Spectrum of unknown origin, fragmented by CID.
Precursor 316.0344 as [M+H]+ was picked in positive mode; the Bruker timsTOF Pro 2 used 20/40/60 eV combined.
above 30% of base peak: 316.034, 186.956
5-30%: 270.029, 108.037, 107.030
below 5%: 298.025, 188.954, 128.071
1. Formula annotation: C13H15BrFNO2
2. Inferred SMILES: O=C(O)C1CCCN(Cc2cc(F)ccc2Br)C1
